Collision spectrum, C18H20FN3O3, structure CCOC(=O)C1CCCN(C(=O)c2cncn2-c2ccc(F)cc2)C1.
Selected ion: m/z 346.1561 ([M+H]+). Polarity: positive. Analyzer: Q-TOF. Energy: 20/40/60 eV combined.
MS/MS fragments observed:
strong (>30%): 189.0471 346.1570
medium (5-30%): 134.0409 318.1259
weak (<5%): 84.0816 128.0711 161.0519 163.0674
